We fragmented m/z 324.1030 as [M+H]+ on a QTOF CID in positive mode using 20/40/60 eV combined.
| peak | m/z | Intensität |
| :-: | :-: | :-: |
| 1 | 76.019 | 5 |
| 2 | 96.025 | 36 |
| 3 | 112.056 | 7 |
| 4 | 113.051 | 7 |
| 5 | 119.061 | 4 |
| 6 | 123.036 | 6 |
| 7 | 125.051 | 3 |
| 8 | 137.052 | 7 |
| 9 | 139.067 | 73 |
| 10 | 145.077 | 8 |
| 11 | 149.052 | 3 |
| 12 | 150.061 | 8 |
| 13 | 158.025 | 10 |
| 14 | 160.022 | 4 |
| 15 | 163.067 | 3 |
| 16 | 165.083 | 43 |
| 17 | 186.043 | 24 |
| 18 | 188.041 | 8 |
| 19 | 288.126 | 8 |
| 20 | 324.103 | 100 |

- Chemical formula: C14H15ClFN5O
- Assigned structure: Cn1ncc(N2CCN(c3ncccc3F)CC2)c(Cl)c1=O
- What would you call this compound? 4-chloro-5-[4-(3-fluoropyridin-2-yl)piperazin-1-yl]-2-methyl-2,3-dihydropyridazin-3-one
